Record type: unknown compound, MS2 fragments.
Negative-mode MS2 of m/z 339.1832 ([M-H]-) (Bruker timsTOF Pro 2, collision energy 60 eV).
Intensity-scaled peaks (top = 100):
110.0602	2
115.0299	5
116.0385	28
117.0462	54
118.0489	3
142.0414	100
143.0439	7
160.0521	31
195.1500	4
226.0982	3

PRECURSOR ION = C19H23N4O2-
FORMULA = C19H24N4O2
RDBE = 10
GROUPS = amide; benzene ring; pyrazole
SMILES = CC(NC(=O)C1(NC(=O)c2ccc3[nH]ncc3c2)CCCC1)C1CC1
